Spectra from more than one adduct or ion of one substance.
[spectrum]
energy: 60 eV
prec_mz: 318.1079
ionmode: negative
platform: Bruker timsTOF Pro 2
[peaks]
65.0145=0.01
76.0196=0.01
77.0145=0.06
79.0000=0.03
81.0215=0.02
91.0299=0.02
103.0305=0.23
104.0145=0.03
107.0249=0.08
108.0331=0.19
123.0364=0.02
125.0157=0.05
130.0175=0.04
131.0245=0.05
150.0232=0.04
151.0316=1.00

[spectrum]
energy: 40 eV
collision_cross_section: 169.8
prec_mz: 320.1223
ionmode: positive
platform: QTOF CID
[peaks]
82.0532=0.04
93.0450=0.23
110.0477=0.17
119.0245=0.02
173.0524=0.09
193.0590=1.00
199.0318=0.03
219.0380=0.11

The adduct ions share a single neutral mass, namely 319.1152 from 318.1079 as [M-H]-, 319.1150 from 320.1223 as [M+H]+.
1. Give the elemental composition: C13H16F3N3O3
2. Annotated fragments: from the [M-H]- precursor, 151.0316 C7H4FN2O-, 108.0331 C5H4N2O-, 107.0249 C5H3N2O-, 103.0305 C6H3N2-, 77.0145 C4HN2-
3. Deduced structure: FC(F)(F)COc1cc(NC(=O)NC2(C)CCOC2)ccn1
4. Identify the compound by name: 3-(3-methyloxolan-3-yl)-1-[2-(2,2,2-trifluoroethoxy)pyridin-4-yl]urea
